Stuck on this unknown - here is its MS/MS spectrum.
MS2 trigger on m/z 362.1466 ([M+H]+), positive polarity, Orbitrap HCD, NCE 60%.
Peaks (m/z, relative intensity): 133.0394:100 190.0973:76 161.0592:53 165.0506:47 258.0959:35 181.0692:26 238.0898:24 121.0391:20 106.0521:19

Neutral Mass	361.1402
Precursor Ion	C19H19F3N3O+
Formula	C19H18F3N3O
Groups	amide; aniline nitrogen; benzene ring; pyridine; trifluoromethyl
Smiles	O=C(NC1CC1)c1ccc(N2CCc3cccc(C(F)(F)F)c3C2)nc1
